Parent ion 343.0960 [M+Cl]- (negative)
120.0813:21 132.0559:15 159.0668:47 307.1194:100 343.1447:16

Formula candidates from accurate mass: C12H16F4N4O (+1.9 ppm), C17H16N4O2 (-2.4 ppm), C14H22F2O3S (+2.7 ppm), C8H18FN8O2P (-2.7 ppm), C10H21FN6S2 (+4.2 ppm); 19 CHNOPSFCl formulas within 5 ppm
Which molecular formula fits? C17H16N4O2
Which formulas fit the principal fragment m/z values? 307.1194 C17H15N4O2-; 159.0668 C8H7N4-; 132.0559 C7H6N3-; 120.0813 C8H10N-
Which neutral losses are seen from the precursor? ClH (hydrogen chloride) to 307.1194
Best-matching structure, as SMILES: OC(CNc1ncnc2ncccc12)c1ccc2c(c1)CCO2
Which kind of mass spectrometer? Orbitrap ID-X
Collision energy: NCE 20/30/60 merged
